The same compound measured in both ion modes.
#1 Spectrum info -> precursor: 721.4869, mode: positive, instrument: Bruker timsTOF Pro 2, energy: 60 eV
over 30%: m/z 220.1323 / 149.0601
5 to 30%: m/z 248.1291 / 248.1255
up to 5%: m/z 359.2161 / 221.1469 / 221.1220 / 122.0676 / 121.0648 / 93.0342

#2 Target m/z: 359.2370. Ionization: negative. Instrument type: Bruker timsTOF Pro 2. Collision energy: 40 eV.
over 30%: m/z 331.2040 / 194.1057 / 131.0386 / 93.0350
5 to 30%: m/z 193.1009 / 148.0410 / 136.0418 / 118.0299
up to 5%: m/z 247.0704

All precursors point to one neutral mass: 360.2398 from 721.4869 as [2M+H]+, 360.2443 from 359.2370 as [M-H]-.
Q: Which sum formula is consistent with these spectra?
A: C21H32N2O3
Q: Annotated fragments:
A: from the [M-H]- precursor, 331.2040 C19H27N2O3-; 194.1057 C10H14N2O2-; 136.0418 C7H6NO2-; 131.0386 C8H5NO-; 93.0350 C6H5O-
Q: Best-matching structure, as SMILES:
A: CCOc1ccccc1C(=O)NC(C(=O)NC1CCCCCC1)C(C)C
Q: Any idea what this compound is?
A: (2S)-N-cycloheptyl-2-[(2-ethoxyphenyl)formamido]-3-methylbutanamide
